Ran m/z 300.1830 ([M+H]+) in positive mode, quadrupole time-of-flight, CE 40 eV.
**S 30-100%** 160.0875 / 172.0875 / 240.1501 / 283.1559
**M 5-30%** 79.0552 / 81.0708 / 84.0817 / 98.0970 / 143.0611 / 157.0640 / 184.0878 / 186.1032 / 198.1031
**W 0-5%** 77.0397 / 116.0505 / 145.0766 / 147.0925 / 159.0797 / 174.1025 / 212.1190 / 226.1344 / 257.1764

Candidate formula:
C16H21N5O
For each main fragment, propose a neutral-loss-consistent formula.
283.1559 C16H19N4O+, 240.1501 C15H18N3+, 172.0875 C10H10N3+, 160.0875 C9H10N3+, 81.0708 C6H9+
RDBE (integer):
9
Top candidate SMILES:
c1(N2CCCCC2CNC(N)=O)ncnc2c(C)cccc12
Compound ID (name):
{[1-(8-methylquinazolin-4-yl)piperidin-2-yl]methyl}urea
